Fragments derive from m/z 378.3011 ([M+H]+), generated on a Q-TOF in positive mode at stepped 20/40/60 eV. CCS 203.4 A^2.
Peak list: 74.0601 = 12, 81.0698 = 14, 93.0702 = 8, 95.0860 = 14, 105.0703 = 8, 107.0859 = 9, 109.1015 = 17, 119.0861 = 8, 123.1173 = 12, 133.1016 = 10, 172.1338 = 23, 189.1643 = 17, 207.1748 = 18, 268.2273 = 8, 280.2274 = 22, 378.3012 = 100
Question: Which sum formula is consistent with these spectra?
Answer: C23H39NO3
Question: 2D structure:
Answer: CCC(C)(C)C1CCC2(CC1)CC2C(=O)N1CCOC2(CCOCC2)CC1
